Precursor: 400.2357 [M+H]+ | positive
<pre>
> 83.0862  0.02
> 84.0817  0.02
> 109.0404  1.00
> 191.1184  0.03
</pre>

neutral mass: 399.2270
candidate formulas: C15H31F2N5O5 (-2.3 ppm), C21H29N5O3 (+3.5 ppm), C20H33NO7 (+6.8 ppm), C15H34ClN5O5 (+9.0 ppm); 53 CHNOPSFCl formulas within 10 ppm
formula: C21H29N5O3
fragments: 109.0404 C5H5N2O+
smiles: Cc1cc(C(=O)N2CCC(n3ncc(C(=O)O)c3C)CC2)nn1C1CCCCC1
instrument: Bruker timsTOF Pro 2
collision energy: 60 eV
